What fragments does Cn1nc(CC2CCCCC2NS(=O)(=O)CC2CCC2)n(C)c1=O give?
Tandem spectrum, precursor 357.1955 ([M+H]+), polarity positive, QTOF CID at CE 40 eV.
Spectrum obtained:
+++ 30-100%: 126.067, 208.145. ++ 5-30%: 81.070, 128.082. + 0-5%: 140.082.
CCS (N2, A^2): 180.8
